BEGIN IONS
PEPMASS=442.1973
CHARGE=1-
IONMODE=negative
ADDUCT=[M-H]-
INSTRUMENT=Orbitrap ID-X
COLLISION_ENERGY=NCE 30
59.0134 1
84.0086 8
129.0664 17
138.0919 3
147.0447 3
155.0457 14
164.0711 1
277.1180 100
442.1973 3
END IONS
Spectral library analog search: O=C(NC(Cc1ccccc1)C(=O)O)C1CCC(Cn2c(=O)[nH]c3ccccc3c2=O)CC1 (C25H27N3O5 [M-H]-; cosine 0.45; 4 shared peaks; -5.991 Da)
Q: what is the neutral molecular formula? C23H29N3O6
Best-matching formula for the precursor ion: C23H28N3O6-
Assign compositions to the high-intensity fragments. 277.1180 C14H17N2O4-; 155.0457 C6H7N2O3-; 129.0664 C5H9N2O2-; 84.0086 C3H2NO2-
Structure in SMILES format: Cc1cc(C(C(=O)N2CC(O)CC2C(=O)NC(CC(=O)O)c2ccccc2)C(C)C)on1
So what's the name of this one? VHL Ligand 8
